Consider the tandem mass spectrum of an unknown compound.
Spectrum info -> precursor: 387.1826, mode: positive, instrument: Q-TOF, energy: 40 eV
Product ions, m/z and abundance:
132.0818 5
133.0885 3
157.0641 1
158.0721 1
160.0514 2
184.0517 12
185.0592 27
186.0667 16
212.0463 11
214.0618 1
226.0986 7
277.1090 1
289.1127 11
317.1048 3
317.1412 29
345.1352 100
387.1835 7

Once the [M+H]+ adduct is accounted for, M = 387.1826 - 1.0073 = 386.1753 Da.
The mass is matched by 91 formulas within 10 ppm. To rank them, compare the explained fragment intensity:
C21H27N2O3P -1.6 ppm, 100%
C22H27ClN2O2 -2.0 ppm, 100%
C23H22N4O2 +2.7 ppm, 100%
C17H28Cl2N6 +0.2 ppm, 86%
C20H26ClF3N2 +4.3 ppm, 82%
Result: C23H22N4O2 (+2.7 ppm, RDBE 15). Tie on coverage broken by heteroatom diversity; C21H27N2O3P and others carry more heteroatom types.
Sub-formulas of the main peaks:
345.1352 C20H17N4O2+, loss of propene (C3H6)
317.1412 C19H17N4O+, loss of C4H6O
289.1127 C17H13N4O+, loss of C6H10O
226.0986 C13H12N3O+, loss of C10H11NO
212.0463 C11H6N3O2+, loss of C12H17N
186.0667 C10H8N3O+, loss of C13H15NO
184.0517 C10H6N3O+, loss of C13H17NO
Fragment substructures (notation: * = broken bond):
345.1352 *n1ncc2c(C(=O)N3CCCc4ccccc43)cc(-c3ccco3)nc21
317.1412 *c1cc(C(=O)N2CCCc3ccccc32)c2cnn(C(C)C)c2n1
226.0986 *c1cc(-c2ccco2)nc2c1cnn2C(C)C
212.0463 *C(=O)c1cc(-c2ccco2)nc2c1cnn2*
Solution: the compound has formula C23H22N4O2 and SMILES CC(C)n1ncc2c(C(=O)N3CCCc4ccccc43)cc(-c3ccco3)nc21.
